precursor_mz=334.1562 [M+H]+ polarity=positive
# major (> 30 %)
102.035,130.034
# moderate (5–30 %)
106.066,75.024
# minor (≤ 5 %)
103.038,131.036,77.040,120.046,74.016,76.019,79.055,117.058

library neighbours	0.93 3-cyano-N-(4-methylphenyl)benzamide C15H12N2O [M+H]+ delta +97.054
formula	C20H19N3O2
fragments	106.066 C7H8N+, 102.035 C7H4N+, 75.024 C6H3+
smiles	CCN(C(=O)c1ccc(C#N)cc1)C1CCN(c2ccccc2)C1=O
instrument	Bruker timsTOF Pro 2
collision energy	60 eV
ccs	184.9
